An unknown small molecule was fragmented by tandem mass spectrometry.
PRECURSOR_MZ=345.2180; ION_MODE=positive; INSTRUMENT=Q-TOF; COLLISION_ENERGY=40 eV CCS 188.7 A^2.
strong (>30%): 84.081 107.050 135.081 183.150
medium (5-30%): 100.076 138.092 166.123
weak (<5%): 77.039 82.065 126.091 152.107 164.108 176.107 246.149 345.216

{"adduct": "[M+H]+", "formula": "C20H28N2O3", "smiles": "C1CCN(C2CCN(C(=O)Cc3ccc(OCC)cc3)CC2)C(=O)C1", "name": "1'-[2-(4-ethoxyphenyl)acetyl]-[1,4'-bipiperidin]-2-one"}
